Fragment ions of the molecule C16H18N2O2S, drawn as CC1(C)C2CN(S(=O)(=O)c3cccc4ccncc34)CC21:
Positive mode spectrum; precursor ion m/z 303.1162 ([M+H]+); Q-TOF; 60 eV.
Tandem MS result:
• 72.0807 3
• 77.0386 2
• 102.0466 7
• 103.0506 4
• 123.0267 2
• 128.0499 5
• 129.0577 100
• 138.0377 2
• 143.0732 2
• 150.0252 4
• 165.0487 8
Collision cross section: 169.6
